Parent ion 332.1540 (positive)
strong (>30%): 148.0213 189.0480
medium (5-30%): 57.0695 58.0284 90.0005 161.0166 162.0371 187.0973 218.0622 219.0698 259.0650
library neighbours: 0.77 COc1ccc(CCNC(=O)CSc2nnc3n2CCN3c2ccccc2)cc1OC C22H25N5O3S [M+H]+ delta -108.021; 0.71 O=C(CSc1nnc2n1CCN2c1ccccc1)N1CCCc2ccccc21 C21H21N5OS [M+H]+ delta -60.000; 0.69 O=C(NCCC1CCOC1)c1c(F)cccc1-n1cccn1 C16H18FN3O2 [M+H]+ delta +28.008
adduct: [M+H]+
neutral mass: 331.1467
formula: C16H21N5OS
precursor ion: C16H22N5OS+
groups: amide; aniline nitrogen; thioether; benzene ring
smiles: CC(C)(C)NC(=O)CSc1nnc2n1CCN2c1ccccc1
instrument: Orbitrap ID-X
collision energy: 60% (normalized)
